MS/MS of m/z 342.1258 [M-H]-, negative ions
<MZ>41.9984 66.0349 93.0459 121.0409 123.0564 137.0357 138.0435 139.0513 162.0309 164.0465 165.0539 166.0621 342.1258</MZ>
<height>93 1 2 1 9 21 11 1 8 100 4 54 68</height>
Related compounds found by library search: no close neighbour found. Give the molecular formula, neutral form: C18H18FN3O3. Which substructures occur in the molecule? amide, benzene ring, pyrimidine, aryl fluoride. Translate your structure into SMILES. O=C(C(c1ccc(F)cc1)C1CC1)N1CCc2c([nH]c(=O)[nH]c2=O)C1. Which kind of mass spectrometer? Orbitrap ID-X, MSn scans merged into one pseudo-MS2. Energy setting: stepped or merged NCE 20/40/45/60.
